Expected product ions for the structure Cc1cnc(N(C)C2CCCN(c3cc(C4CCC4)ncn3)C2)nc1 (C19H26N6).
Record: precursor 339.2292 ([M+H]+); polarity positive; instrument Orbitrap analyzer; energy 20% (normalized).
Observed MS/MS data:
(216.1495 : 14); (339.2286 : 100)
